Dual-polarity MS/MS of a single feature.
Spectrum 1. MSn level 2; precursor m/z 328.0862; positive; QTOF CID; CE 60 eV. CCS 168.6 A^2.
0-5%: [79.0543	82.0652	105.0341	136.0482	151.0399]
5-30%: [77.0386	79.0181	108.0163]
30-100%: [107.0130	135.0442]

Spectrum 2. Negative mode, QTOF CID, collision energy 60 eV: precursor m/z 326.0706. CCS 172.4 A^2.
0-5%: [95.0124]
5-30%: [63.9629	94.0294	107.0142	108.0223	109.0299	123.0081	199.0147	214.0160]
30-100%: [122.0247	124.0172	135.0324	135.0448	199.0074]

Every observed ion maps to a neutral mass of 327.0789 from 328.0862 as [M+H]+, 327.0779 from 326.0706 as [M-H]-.
Formula: C14H17NO6S
Fragments: from the [M+H]+ precursor, 135.0442 C8H7O2+; 107.0130 C6H3O2+; 82.0652 C5H8N+; 79.0181 C5H3O+; 77.0386 C6H5+
Smiles: O=C(O)C1CCN(S(=O)(=O)c2ccc3c(c2)OCCO3)CC1
